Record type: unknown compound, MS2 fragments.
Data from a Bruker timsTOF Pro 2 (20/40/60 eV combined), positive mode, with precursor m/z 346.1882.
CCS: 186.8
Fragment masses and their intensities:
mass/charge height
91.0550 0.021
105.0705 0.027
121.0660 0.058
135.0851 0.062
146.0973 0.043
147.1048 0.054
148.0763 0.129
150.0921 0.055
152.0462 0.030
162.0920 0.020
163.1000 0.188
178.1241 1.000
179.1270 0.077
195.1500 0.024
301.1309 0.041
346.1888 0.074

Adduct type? [M+H]+. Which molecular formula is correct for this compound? C17H23N5O3. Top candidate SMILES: COc1ccc(C(CN(C)C)NC(=O)Nc2cncnc2OC)cc1.
